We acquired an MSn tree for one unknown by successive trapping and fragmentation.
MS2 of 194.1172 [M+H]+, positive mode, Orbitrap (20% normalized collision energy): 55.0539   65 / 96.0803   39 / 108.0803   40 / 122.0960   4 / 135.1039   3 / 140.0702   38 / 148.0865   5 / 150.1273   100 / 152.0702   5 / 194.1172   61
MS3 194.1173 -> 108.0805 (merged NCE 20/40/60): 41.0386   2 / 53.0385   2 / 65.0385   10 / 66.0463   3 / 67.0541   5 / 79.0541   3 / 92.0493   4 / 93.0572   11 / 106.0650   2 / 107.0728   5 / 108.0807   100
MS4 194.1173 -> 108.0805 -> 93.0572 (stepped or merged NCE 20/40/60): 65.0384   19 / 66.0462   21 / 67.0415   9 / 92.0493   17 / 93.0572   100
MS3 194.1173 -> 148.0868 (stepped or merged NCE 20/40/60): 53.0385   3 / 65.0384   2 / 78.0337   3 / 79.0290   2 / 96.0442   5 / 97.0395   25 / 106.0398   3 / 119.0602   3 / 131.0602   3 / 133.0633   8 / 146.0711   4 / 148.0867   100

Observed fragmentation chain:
C11H16NO2+ -(C4H6O2)-> C7H10N+ -(CH3)-> C6H7N+
So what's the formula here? C11H15NO2. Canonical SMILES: Cc1cc(C(=O)O)c(C)n1CC1CC1.
